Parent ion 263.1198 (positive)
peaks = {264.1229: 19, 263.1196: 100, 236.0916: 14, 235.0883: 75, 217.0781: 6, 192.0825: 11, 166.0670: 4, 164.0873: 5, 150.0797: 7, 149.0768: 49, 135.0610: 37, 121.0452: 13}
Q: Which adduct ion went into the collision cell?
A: [M+H]+
Q: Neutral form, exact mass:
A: 262.1118
Q: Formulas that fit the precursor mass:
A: C7H15FN8S (+0.3 ppm), C6H17ClF2N6O (+1.8 ppm), C14H15FN2O2 (+2.9 ppm), C14H18N2OS (-5.6 ppm), C7H12F2N8O (+8.8 ppm); 18 CHNOPSFCl formulas within 10 ppm
Q: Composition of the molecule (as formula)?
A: C14H15FN2O2
Q: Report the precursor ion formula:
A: C14H16FN2O2+
Q: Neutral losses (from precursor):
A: C2H4 (ethylene) to 235.0883
Q: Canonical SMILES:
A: OCCc1noc(C2(c3cccc(F)c3)CCC2)n1
Q: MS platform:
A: Bruker timsTOF Pro 2
Q: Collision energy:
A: 20 eV
Q: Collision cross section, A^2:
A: 155.3
